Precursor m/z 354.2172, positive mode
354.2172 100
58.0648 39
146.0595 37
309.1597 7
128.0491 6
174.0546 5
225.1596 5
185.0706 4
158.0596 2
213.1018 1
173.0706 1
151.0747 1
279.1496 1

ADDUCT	[M+H]+
FORMULA	C21H27N3O2
FRAGMENTS	309.1597 C19H21N2O2+, 146.0595 C9H8NO+, 58.0648 C3H8N+
NEUTRAL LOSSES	C2H7N (dimethylamine or ethylamine) to 309.1597
SMILES	C1N(C(=O)c2ccc3ccccc3n2)CC(CN(C)C)C12CCOCC2
INSTRUMENT	Orbitrap ID-X
COLLISION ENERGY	stepped or merged NCE 20/45/60
